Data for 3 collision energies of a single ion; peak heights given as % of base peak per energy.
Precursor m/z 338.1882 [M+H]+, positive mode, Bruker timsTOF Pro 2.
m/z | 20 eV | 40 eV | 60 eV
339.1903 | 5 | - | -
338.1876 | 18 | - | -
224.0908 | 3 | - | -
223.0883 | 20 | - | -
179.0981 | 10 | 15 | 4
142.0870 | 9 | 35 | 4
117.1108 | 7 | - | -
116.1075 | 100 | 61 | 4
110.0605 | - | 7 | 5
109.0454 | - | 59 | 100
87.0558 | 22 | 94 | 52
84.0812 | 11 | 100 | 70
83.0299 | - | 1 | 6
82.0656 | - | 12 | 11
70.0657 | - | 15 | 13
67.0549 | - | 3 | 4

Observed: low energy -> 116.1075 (C6H14NO+) base peak; high energy -> 109.0454 (C7H6F+) base peak.
FRAGMENTS: 223.0883 C11H12FN2O2+; 179.0981 C10H12FN2+; 142.0870 C7H12NO2+; 116.1075 C6H14NO+; 109.0454 C7H6F+; 87.0558 C3H7N2O+; 84.0812 C5H10N+; 82.0656 C5H8N+
FORMULA: C17H24FN3O3
SMILES: COC1CCCN(C(=O)NCCNC(=O)Cc2ccc(F)cc2)C1
NAME: 2-(4-fluorophenyl)-N-{2-[(3-methoxypiperidine-1-carbonyl)amino]ethyl}acetamide
